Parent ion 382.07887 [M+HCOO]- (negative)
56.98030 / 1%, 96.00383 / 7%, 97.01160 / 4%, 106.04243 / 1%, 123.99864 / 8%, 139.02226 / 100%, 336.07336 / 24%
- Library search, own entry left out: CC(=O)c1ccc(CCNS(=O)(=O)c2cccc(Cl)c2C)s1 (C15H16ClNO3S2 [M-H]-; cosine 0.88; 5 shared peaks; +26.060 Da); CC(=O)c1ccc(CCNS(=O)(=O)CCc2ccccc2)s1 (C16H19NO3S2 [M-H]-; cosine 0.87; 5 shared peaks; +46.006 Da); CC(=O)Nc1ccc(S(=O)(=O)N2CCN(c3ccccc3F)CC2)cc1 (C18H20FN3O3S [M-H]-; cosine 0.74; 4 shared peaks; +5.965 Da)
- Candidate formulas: C16H19NO3S2 (+0.1 ppm), C14H13F2N5OS (-0.7 ppm), C10H12N9O3P (+1.8 ppm), C13H20FNO4S2 (-3.3 ppm), C11H14F3N5O2S (-4.0 ppm); 42 CHNOPSFCl formulas within 5 ppm
- Formula: C16H19NO3S2
- Label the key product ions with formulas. 336.07336 C16H18NO3S2-, 139.02226 C7H7OS-, 123.99864 C6H4OS-
- What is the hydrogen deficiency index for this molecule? 8
- What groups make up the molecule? ketone, sulfonamide, benzene ring, thiophene
- What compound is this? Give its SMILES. CC(=O)c1ccc(CCNS(=O)(=O)Cc2cccc(C)c2)s1
- MS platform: Orbitrap ID-X, MSn scans merged into one pseudo-MS2
- Collision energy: stepped or merged NCE 15/20/40/60
